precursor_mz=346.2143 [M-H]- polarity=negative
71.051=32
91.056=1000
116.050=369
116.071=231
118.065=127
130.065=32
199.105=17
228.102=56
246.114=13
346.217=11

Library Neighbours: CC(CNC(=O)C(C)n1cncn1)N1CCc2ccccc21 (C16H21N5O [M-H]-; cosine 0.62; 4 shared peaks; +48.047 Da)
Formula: C19H29N3O3
Precursor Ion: C19H28N3O3-
Smiles: CC(C)C(O)C(=O)NC(Cc1ccccc1)C(=O)N1CCN(C)CC1
Instrument: Bruker timsTOF Pro 2
Collision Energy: 40 eV
Ccs: 187.5
